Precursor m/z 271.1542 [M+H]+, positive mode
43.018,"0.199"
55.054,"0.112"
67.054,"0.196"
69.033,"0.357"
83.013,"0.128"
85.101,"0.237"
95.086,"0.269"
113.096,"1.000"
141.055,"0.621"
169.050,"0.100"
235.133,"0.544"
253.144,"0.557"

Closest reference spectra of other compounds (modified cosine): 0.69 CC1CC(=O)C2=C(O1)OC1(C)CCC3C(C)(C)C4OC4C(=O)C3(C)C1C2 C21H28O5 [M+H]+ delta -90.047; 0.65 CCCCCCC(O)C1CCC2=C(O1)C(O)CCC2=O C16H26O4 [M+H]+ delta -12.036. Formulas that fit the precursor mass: C10H18F4N4 (+0.6 ppm), C14H22O5 (+0.7 ppm), C7H22N6O3S (-1.8 ppm), C15H26S2 (-2.5 ppm), C8H23N4O4P (+4.6 ppm); 10 CHNOPSFCl formulas within 5 ppm. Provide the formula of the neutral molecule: C14H22O5. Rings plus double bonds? 4. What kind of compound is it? Pyrans / Pyranones and derivatives. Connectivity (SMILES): Cc1c(O)cc(CC(O)C(C)C(O)C(C)C)oc1=O. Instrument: Orbitrap ID-X. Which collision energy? merged NCE 15/20/60.
